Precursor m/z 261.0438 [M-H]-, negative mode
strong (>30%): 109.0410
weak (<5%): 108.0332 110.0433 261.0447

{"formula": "C13H11ClN2O2", "smiles": "O=C(Cc1cccc(Cl)c1)Nc1c[nH]ccc1=O", "instrument": "Bruker timsTOF Pro 2", "collision_energy": "20 eV", "ccs": "219.0"}
